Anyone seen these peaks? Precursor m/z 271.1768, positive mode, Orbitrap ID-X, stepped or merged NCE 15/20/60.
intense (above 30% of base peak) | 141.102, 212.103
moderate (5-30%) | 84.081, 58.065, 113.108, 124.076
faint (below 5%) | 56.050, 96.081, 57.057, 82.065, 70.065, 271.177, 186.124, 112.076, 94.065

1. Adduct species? [M+H]+
2. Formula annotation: C12H22N4O3
3. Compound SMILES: CC(C)NC(=O)NC(=O)C(C)N(C)C1CCNC1=O
